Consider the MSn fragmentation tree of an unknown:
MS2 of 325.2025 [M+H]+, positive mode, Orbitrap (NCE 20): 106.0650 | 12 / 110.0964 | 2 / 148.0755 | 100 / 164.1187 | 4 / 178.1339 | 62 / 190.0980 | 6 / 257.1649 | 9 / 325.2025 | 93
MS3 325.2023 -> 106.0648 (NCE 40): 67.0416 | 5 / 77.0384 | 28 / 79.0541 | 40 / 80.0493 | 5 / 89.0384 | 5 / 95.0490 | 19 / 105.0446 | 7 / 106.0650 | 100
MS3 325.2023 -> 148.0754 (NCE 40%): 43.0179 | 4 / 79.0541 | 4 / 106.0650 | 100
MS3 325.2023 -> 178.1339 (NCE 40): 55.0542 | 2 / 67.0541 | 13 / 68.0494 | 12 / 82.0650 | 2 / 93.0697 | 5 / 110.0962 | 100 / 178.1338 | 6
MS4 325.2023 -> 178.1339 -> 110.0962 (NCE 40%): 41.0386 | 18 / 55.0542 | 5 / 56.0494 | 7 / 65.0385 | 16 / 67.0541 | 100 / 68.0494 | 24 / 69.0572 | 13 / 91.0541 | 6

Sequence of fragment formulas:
C19H25N4O+ -(C12H17N3O)-> C7H8N+
C19H25N4O+ -(C10H15N3)-> C9H10NO+
C19H25N4O+ -(C9H9NO)-> C10H16N3+ -(C3H4N2)-> C7H12N+
Question: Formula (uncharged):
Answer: C19H24N4O
Question: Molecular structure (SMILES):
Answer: CC(=O)Nc1ccc(CN2C3CCC2CC(n2cccn2)C3)cc1
